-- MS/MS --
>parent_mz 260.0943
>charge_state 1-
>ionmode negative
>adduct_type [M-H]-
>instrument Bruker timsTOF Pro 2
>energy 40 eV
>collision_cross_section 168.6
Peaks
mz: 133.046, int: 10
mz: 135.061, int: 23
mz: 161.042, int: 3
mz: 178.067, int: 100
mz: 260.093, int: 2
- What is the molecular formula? C12H12FN5O
- Predicted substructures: amide; benzene ring; aryl fluoride
- Proposed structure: O=C(NCc1nnn[nH]1)C1CC1c1ccc(F)cc1
